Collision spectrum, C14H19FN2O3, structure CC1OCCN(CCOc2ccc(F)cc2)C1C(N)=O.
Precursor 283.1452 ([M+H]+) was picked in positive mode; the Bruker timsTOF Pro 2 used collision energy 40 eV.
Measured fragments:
238.124 (78), 208.114 (12), 139.056 (17), 126.092 (29), 112.076 (12), 99.069 (100), 98.061 (15), 84.045 (12)
Collision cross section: 164.6
